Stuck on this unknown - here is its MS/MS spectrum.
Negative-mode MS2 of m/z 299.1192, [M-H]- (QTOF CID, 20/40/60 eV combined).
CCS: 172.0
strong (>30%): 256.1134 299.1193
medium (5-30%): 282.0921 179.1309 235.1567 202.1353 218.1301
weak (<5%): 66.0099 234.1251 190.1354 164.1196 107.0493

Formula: C12H20N4O3S
Groups: amide
Smiles: CC(C(N)=O)S(=O)(=O)c1nc(CCC2CCCC2)n[nH]1
